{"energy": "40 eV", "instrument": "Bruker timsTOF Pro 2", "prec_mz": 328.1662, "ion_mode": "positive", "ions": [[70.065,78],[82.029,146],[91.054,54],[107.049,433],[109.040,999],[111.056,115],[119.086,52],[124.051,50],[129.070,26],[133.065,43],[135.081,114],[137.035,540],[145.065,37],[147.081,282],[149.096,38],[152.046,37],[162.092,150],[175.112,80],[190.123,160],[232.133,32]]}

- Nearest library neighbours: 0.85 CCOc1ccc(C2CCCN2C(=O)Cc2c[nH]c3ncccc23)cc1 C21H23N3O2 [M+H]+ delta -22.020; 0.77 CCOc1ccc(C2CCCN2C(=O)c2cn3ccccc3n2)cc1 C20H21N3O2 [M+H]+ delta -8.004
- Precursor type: [M+H]+
- Possible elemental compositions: C18H21N3O3 (+1.9 ppm), C10H26ClN7OS (-5.8 ppm), C13H27F2N3S2 (-7.7 ppm); 36 CHNOPSFCl formulas within 10 ppm
- What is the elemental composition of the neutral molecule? C18H21N3O3
- Are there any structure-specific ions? 91.054 = benzyl/tropylium, 70.065 = pyrrolinium (proline/pyrrolidine immonium)
- Give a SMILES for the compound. CCOc1ccc(C2CCCN2C(=O)Cn2cccnc2=O)cc1
